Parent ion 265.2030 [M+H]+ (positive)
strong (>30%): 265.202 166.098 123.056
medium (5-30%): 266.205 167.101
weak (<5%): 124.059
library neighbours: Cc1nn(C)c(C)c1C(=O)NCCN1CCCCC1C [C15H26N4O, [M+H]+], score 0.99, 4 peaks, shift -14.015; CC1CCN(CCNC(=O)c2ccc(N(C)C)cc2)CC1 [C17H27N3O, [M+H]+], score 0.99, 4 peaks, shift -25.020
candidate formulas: C11H25FN4O2 (-1.6 ppm), C14H24N4O (+2.7 ppm), C12H29N2O2P (-3.6 ppm), C13H29ClN2O (-4.2 ppm), C13H28O5 (+7.8 ppm); 6 CHNOPSFCl formulas within 10 ppm
formula: C14H24N4O
fragments: 166.098 C8H12N3O+, 123.056 C6H7N2O+
name: 1,5-dimethyl-N-[2-(2-methylpiperidin-1-yl)ethyl]-1H-pyrazole-4-carboxamide
smiles: Cc1c(C(=O)NCCN2CCCCC2C)cnn1C
instrument: Bruker timsTOF Pro 2
collision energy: 20/40/60 eV combined
ccs: 164.7
